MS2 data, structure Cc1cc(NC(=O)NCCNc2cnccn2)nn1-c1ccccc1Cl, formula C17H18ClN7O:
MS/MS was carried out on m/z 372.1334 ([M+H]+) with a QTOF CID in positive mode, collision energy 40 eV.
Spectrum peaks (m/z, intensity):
234.0435 100 "C11H9ClN3O+"
208.0640 5 "C10H11ClN3+"
167.0326 4
165.0224 4
139.0985 8 "C6H11N4+"
131.0735 5
122.0719 19 "C6H8N3+"
